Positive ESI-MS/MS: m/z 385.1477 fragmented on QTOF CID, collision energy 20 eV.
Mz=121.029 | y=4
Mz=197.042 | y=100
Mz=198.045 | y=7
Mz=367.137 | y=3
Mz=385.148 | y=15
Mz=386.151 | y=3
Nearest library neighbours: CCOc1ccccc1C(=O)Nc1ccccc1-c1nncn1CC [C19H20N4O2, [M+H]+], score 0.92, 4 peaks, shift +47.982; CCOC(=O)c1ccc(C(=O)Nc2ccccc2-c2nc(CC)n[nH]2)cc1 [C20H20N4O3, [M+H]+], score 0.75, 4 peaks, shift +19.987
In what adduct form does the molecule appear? [M+H]+
Formula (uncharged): C20H18F2N4O2
What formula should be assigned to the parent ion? C20H19F2N4O2+
Peak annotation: 197.042 C10H7F2O2+, 121.029 C7H5O2+
Calc. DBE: 13
Substructures: amide, benzene ring
Elucidated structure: CCc1n[nH]c(-c2ccccc2NC(=O)c2ccc(OC3CC3(F)F)cc2)n1
